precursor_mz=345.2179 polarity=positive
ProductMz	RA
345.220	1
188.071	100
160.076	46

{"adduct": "[M+H]+", "formula": "C20H28N2O3", "groups": "amide; lactam; methoxy; benzene ring", "smiles": "CCC1(CC)C(NC(=O)CN2CCc3ccccc3C2=O)CC1OC", "instrument": "Bruker timsTOF Pro 2", "collision_energy": "20 eV", "ccs": "265.0"}
